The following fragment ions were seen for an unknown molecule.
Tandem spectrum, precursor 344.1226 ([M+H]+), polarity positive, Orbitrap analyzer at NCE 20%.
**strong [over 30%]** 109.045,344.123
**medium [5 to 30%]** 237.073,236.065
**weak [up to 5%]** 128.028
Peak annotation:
236.065 C11H11FN3S+; 109.045 C7H6F+
Can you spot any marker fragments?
109.045 = fluorobenzyl
Which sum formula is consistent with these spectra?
C18H18FN3OS
SMILES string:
c1ccc(OCc2nnc(SCc3ccc(F)cc3)n2C)c(C)c1
